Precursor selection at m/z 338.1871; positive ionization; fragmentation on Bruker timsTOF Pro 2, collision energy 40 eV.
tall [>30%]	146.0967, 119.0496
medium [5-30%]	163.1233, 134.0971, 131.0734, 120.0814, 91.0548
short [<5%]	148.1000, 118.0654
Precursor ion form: [M+H]+. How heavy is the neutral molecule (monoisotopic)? 337.1790. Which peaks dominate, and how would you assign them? 163.1233 C10H15N2+; 146.0967 C10H12N+; 134.0971 C9H12N+; 131.0734 C9H9N+; 120.0814 C8H10N+; 119.0496 C8H7O+; 91.0548 C7H7+. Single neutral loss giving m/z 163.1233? C10H9NO2. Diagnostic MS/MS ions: 91.0548 = benzyl/tropylium. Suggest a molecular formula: C20H23N3O2. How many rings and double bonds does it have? 11. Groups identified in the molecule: amide, aniline nitrogen, benzene ring. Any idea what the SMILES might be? Cc1ccccc1C(=O)NCC(=O)N1CCN(C)c2ccccc2C1.
